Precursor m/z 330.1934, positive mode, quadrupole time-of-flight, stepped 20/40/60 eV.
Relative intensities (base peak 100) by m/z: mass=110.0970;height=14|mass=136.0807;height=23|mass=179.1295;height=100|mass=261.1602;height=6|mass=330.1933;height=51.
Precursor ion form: [M+H]+. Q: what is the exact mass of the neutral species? 329.1852. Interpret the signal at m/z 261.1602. C15H21N2O2+. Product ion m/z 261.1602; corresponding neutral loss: C2H3N3. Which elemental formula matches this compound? C17H23N5O2. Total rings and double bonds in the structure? 9. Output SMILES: COc1ccc(NC(=O)CN2CCCC(Cn3cncn3)C2)cc1.
